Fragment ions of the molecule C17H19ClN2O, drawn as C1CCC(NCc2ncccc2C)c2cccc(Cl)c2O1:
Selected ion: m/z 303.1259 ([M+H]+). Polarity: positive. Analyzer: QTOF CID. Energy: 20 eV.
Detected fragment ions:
- 106.065(11) "C7H8N+"
- 123.092(100) "C7H11N2+"
- 145.065(2) "C10H9O+"
- 146.073(4)
- 181.042(71) "C10H10ClO+"
- 303.126(10) "C17H20ClN2O+"
